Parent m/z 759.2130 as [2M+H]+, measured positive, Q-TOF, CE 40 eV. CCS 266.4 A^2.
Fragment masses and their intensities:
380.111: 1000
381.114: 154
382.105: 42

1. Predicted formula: C17H21N3O3S2
